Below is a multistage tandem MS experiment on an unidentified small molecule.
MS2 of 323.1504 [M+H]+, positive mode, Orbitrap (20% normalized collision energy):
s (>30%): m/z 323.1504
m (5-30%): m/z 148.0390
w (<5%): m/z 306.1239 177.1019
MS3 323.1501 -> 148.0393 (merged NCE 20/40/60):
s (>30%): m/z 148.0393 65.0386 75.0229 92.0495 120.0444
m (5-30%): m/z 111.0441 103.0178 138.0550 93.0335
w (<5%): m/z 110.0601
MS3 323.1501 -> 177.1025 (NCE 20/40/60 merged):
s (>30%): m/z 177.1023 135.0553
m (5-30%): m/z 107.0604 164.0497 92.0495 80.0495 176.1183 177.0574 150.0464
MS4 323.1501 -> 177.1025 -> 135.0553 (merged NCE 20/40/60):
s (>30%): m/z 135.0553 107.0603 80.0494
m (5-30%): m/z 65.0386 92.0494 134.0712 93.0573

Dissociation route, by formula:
C18H19N4O2+ -(C10H13N3)-> C8H6NO2+
Question: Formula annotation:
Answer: C18H18N4O2
Question: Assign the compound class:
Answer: Benzimidazoles
Question: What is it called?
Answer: Takinib
Question: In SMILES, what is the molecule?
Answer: CCCn1c(NC(=O)c2cccc(C(N)=O)c2)nc2ccccc21
